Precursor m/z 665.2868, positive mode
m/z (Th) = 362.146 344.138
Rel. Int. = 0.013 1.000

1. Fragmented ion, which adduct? [2M+Na]+
2. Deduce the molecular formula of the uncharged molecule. C19H19N3O2
3. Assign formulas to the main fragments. 344.138 C19H19N3NaO2+
4. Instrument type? Bruker timsTOF Pro 2
5. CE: 40 eV
6. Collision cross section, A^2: 257.3
